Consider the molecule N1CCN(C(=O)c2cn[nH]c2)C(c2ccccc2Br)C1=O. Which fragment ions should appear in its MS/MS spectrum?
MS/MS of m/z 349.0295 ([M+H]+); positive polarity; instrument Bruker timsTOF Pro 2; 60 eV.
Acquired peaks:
large, >30%:
95.024
medium, 5-30%:
138.067 183.975
small, <5%:
104.062
